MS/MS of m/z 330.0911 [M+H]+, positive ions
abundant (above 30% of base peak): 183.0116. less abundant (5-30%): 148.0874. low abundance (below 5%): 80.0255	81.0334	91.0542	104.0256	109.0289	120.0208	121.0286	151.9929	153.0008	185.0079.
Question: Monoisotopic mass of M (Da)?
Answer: 329.0834
Question: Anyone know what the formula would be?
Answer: C16H15N3O3S
Question: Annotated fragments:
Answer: 183.0116 C8H7O3S+, 148.0874 C8H10N3+
Question: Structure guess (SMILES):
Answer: Cc1cccc2[nH]c(NC(=O)c3ccccc3S(C)(=O)=O)nc12
Question: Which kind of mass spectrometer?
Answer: Bruker timsTOF Pro 2
Question: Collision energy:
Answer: 40 eV
Question: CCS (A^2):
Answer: 168.1
